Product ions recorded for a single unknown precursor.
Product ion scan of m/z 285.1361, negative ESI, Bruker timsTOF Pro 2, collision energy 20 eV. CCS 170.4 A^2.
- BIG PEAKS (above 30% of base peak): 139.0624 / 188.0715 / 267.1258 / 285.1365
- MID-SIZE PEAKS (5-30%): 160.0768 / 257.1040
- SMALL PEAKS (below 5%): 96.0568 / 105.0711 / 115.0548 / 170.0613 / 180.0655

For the [M-H]- case the neutral comes to 285.1361 + 1.0073 = 286.1434 Da.
The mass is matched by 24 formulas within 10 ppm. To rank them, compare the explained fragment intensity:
C15H18N4O2 +1.4 ppm, 100%
C8H15FN10O +6.8 ppm, 100%
C14H22O6 +6.1 ppm, 94%
Fragment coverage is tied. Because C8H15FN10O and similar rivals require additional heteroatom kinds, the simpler C15H18N4O2 is chosen (+1.4 ppm; RDBE 9).
Candidate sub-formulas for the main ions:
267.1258 C15H15N4O-, loss of water (H2O)
257.1040 C13H13N4O2-, loss of ethylene (C2H4)
188.0715 C11H10NO2-, loss of C4H7N3
160.0768 C10H10NO-, loss of C5H7N3O
139.0624 C5H7N4O-, loss of C10H10O
Final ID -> CCn1nncc1C(=O)NCC1(O)Cc2ccccc2C1 | C15H18N4O2
